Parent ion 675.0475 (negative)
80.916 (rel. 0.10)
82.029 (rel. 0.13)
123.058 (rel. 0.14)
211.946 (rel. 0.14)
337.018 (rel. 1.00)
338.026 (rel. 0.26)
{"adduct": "[2M-H]-", "formula": "C14H15BrN2O3", "groups": "carboxylic acid; tertiary amine; benzene ring; aryl bromide", "smiles": "Cc1cc(CN(C)Cc2ccc(C(=O)O)cc2Br)no1", "instrument": "Bruker timsTOF Pro 2", "collision_energy": "stepped 20/40/60 eV", "ccs": "251.6"}
